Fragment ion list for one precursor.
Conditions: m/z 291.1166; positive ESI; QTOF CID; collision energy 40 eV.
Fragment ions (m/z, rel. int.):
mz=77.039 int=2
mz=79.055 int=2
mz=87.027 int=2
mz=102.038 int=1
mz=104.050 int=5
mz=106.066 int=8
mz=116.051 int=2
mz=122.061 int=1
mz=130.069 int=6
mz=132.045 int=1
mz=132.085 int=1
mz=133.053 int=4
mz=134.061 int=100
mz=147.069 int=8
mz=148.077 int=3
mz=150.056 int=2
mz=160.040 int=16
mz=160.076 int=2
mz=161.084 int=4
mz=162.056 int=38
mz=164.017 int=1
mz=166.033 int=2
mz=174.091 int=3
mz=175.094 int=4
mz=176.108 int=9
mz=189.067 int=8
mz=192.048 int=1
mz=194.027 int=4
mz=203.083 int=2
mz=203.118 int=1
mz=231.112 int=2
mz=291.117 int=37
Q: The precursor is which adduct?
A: [M+H]+
Q: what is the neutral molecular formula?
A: C15H18N2O2S
Q: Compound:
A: 2,2-dimethyl-4-{5-methylfuro[3,2-b]pyridine-2-carbonyl}thiomorpholine
Q: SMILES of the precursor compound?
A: Cc1ccc2oc(C(=O)N3CCSC(C)(C)C3)cc2n1
